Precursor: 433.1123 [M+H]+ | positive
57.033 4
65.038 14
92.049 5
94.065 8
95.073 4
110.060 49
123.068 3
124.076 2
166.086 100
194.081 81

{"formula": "C21H25BrN2O3", "name": "1-{3-[4-(4-bromophenyl)piperidin-1-yl]-2-hydroxy-2-methyl-3-oxopropyl}-4-methyl-1,2-dihydropyridin-2-one", "smiles": "Cc1ccn(CC(C)(O)C(=O)N2CCC(c3ccc(Br)cc3)CC2)c(=O)c1", "instrument": "Orbitrap ID-X, MSn scans merged into one pseudo-MS2", "collision_energy": "merged NCE 15/20/40/60"}
